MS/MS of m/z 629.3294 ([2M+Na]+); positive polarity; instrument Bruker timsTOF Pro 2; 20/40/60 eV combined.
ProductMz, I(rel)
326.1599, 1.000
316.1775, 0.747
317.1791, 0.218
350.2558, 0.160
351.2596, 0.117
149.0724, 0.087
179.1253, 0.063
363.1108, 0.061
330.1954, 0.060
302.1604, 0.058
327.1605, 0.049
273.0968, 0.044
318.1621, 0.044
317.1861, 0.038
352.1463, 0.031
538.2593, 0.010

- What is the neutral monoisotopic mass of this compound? 303.1695
- Best-fit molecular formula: C15H21N5O2
- Write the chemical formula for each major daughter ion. 326.1599 C15H21N5NaO2+, 302.1604 C15H20N5O2+
- Molecular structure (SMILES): C1CCC(c2cnn(C)c2)N1Cc1cc(=O)n(C)c(=O)n1C
- Name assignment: 1,3-dimethyl-6-{[2-(1-methyl-1H-pyrazol-4-yl)pyrrolidin-1-yl]methyl}-1,2,3,4-tetrahydropyrimidine-2,4-dione
